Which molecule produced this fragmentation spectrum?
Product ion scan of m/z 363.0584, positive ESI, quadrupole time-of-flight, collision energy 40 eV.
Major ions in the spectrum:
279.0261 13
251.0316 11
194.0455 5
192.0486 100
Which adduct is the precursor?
[M+H]+
Suggest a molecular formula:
C15H14N4O3S2
Structure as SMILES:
O=C(CSc1nc2sc3c(c2c(=O)[nH]1)CCCC3)Nc1ccon1
